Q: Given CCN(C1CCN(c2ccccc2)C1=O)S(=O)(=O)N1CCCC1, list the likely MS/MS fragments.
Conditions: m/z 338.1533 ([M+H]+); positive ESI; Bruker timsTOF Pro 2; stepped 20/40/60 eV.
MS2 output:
DOMINANT [>30%]: m/z 267.0804 [C12H15N2O3S+], 338.1542 [C16H24N3O3S+]
INTERMEDIATE [5-30%]: m/z 203.1188 [C12H15N2O+], 106.0663 [C7H8N+], 239.0861 [C11H15N2O2S+], 160.0764 [C10H10NO+], 84.0820 [C5H10N+], 161.0834 [C10H11NO+]
MINOR [<5%]: m/z 134.0277 [C4H8NO2S+], 98.0615 [C5H8NO+]
